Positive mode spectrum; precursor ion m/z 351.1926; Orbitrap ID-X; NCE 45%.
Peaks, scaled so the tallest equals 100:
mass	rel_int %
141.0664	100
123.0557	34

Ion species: [M+H]+. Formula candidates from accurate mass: C11H23F5N6O (-0.1 ppm), C19H22N6O (-0.5 ppm), C18H32ClFOS (+1.9 ppm), C17H32FO2PS (+2.4 ppm), C14H22F4N6 (+3.2 ppm); 21 CHNOPSFCl formulas within 5 ppm. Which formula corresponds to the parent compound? C19H22N6O. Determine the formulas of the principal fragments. 123.0557 C6H7N2O+. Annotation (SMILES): c1ccccc1-c1n[nH]c(C2CCN(C(=O)c3cc(C)n(C)n3)CC2)n1.
